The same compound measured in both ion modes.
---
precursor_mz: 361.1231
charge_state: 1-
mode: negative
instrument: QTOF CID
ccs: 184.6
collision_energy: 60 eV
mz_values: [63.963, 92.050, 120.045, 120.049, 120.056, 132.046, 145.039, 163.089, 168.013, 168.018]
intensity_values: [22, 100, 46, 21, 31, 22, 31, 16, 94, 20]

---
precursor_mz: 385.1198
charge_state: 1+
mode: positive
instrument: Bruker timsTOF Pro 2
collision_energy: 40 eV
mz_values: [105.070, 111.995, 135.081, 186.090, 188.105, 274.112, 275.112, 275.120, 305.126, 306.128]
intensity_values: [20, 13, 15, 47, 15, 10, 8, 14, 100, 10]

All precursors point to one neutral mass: 362.1304 from 361.1231 as [M-H]-, 362.1306 from 385.1198 as [M+Na]+.
Which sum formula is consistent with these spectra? C18H22N2O4S
Interpreted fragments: from the [M-H]- precursor, 168.013 C7H6NO2S-, 145.039 C8H5N2O-, 132.046 C8H6NO-, 120.045 C7H6NO-, 92.050 C6H6N-
Can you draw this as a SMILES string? COc1ccc(C)cc1CN(C)C(=O)c1ccccc1NS(C)(=O)=O
